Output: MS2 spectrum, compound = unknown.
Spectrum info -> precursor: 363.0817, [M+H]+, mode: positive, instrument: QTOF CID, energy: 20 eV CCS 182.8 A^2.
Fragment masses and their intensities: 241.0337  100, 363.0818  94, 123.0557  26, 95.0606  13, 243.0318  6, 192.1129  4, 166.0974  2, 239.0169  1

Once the [M+H]+ adduct is accounted for, M = 363.0817 - 1.0073 = 362.0744 Da.
The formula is C16H19BrN4O (+0.6 ppm, RDBE 9).
Explained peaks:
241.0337 C10H14BrN2+, loss of C6H6N2O
192.1129 C10H14N3O+, loss of C6H6BrN
123.0557 C6H7N2O+, loss of C10H13BrN2
95.0606 C5H7N2+, loss of C11H13BrN2O
Interpreted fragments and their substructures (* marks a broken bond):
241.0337 *N1CCN(c2cccc(Br)c2)CC1
192.1129 *CCN(CC*)C(=O)Cc1cc(C)[nH]n1
123.0557 *C(=O)Cc1cc(C)[nH]n1
95.0606 *Cc1cc(C)[nH]n1
On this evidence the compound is 1-[4-(3-bromophenyl)piperazin-1-yl]-2-(5-methyl-1H-pyrazol-3-yl)ethan-1-one (C16H19BrN4O), SMILES Cc1cc(CC(=O)N2CCN(c3cccc(Br)c3)CC2)n[nH]1.
